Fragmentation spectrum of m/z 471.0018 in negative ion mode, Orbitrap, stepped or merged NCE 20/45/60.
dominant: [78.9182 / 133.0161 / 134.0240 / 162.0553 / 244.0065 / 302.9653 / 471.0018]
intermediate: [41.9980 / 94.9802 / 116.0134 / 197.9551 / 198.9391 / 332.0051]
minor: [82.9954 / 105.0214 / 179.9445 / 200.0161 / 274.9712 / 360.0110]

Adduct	[M-H]-
Neutral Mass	472.0092
Formula	C21H17BrN2O4S
Diagnostic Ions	78.9182 = bromide; 41.9980 = cyanate
Groups	ester; amide; benzene ring; thiophene; aryl bromide
Smiles	CCOc1cc(C=NNC(=O)c2ccc(Br)cc2)ccc1OC(=O)c1cccs1
